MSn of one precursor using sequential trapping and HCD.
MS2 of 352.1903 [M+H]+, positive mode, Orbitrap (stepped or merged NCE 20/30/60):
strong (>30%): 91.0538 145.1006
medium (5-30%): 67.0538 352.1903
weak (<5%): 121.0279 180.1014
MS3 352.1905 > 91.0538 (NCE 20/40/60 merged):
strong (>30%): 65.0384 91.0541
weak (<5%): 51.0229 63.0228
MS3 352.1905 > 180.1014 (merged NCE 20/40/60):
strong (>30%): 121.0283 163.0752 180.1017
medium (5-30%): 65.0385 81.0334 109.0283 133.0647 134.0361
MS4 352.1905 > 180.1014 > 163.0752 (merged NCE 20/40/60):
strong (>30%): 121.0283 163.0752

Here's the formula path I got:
C22H26NO3+ -(C15H19NO3)-> C7H7+
C22H26NO3+ -(C12H12O)-> C10H14NO2+ -(H3N)-> C10H11O2+
- Predicted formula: C22H25NO3
- What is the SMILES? CC(NC(=O)C1(c2ccccc2)CCCC1)C1COc2ccccc2O1
